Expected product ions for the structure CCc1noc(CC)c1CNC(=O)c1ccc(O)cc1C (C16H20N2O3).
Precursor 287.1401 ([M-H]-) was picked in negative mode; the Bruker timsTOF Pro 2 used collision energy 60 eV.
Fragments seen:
TALL [over 30%] | 132.0456 [C8H6NO-], 107.0495 [C7H7O-]
MEDIUM [5 to 30%] | 131.0376 [C8H5NO-], 117.0216 [C7H3NO-], 106.0419 [C7H6O-], 92.0256 [C6H4O-]
CCS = 201.9
